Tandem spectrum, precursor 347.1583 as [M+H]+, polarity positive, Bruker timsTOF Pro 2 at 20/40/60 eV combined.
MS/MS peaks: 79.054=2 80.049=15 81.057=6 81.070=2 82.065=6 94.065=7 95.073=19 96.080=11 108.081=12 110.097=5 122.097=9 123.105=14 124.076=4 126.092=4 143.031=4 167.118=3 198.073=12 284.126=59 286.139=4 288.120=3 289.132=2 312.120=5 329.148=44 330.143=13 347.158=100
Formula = C16H21F3N2O3
Smiles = NC(=O)CC1(O)CCCN(CCOc2ccccc2C(F)(F)F)C1
